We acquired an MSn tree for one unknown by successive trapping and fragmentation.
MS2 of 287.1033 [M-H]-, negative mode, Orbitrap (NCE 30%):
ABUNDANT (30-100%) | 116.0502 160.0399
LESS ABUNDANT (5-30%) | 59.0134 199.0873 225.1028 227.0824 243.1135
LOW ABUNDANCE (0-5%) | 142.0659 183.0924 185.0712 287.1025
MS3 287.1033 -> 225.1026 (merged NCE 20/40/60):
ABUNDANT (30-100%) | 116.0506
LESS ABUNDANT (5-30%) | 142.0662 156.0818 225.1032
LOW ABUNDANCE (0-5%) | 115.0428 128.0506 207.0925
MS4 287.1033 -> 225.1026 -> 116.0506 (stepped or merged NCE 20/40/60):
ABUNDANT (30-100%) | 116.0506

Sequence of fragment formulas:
C15H15N2O4- -(CH2O3)-> C14H13N2O- -(C6H7NO)-> C8H6N-
1. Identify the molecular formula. C15H16N2O4
2. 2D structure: O=C(O)CC1CN(C(=O)c2cc3ccccc3[nH]2)CCO1
